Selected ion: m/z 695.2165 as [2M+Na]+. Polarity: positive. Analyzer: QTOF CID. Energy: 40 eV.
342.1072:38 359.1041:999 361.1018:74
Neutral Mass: 336.1144
Formula: C16H20N2O4S
Precursor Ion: C32H40N4NaO8S2+
